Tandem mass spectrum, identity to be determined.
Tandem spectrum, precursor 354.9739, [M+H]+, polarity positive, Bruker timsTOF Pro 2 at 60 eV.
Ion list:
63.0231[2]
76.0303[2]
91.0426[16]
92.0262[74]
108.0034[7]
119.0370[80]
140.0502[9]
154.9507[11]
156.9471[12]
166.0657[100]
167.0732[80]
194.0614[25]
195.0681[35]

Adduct [M+H]+ -> M = 354.9739 - 1.0073 = 353.9666 Da
Allowing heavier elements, C13H11BrN2O3S fits at -2.1 ppm (RDBE 9).
Fragment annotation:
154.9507 C6H4Br+, loss of C7H8N2O3S
119.0370 C7H5NO+, loss of C6H7BrNO2S
91.0426 C6H5N+, loss of C7H7BrNO3S
Final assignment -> 2-(2-bromobenzenesulfonamido)benzamide, C13H11BrN2O3S, NC(=O)c1ccccc1NS(=O)(=O)c1ccccc1Br
